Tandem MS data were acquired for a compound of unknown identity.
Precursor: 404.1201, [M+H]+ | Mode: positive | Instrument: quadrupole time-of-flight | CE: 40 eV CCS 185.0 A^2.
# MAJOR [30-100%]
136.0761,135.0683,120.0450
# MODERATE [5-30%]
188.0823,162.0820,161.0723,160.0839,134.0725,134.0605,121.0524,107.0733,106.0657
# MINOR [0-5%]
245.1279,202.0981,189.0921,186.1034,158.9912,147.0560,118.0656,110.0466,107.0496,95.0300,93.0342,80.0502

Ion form [M+H]+; neutral M computed as 404.1201 - 1.0073 = 403.1128.
Accurate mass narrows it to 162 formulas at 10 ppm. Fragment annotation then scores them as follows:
C15H19F2N5O4S +0.6 ppm, 100%
C14H17F3N7O2P -1.3 ppm, 100%
C18H18FN5O3S +3.4 ppm, 100%
Fragment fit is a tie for C18H18FN5O3S and C15H19F2N5O4S. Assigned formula C18H18FN5O3S (+3.4 ppm, RDBE 12).
My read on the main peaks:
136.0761 C8H10NO+, loss of C10H9FN4O2S
134.0605 C8H8NO+, loss of C10H11FN4O2S
107.0496 C7H7O+, loss of C11H12FN5O2S
106.0657 C7H8N+, loss of C11H11FN4O3S
95.0300 C6H4F+, loss of C12H15N5O3S
Assigned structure COc1ccccc1N(Cc1nnnn1C1CC1)S(=O)(=O)c1ccc(F)cc1; molecular formula C18H18FN5O3S.
